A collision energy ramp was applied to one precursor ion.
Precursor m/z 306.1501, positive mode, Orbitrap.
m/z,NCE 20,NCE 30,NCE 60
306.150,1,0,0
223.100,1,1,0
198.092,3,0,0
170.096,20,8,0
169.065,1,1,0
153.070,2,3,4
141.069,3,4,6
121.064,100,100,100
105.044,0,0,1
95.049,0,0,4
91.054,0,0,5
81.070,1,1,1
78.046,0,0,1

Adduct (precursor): [M+H]+. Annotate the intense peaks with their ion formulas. 170.096 C12H12N+, 121.064 C8H9O+. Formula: C20H19NO2. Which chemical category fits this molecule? Benzenoids > Naphthalenes. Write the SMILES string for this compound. COc1ccc(CNC(=O)Cc2cccc3ccccc23)cc1. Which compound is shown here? N-(4-methoxybenzyl)-2-(1-naphthyl)acetamide.
